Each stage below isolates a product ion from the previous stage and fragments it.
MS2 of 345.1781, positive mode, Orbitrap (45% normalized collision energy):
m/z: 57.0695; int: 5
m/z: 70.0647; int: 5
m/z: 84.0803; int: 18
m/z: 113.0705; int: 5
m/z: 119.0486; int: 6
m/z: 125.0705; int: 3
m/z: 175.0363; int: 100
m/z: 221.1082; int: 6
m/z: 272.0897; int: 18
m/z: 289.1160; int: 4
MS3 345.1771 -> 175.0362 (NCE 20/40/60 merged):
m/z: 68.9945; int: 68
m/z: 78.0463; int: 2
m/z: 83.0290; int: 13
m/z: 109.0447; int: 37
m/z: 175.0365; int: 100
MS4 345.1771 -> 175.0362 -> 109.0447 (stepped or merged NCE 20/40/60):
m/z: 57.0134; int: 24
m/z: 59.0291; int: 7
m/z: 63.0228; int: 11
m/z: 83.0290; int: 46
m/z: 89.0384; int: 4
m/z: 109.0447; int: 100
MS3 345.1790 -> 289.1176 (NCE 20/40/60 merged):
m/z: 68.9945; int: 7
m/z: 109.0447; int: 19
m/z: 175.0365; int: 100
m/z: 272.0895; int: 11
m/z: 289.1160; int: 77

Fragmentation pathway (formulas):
C17H24F3N2O2+ -(C9H18N2O)-> C8H6F3O+
C17H24F3N2O2+ -(C4H8)-> C13H16F3N2O2+
adduct: [M+H]+
formula: C17H23F3N2O2
smiles: CC(C)(C)NC(=O)C1CCN(Cc2ccc(OC(F)(F)F)cc2)C1
